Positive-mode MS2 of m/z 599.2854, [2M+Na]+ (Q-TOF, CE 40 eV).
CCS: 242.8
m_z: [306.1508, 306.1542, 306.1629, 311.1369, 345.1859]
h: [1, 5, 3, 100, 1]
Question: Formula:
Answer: C16H20N2O3
Question: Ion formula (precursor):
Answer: C32H40N4NaO6+
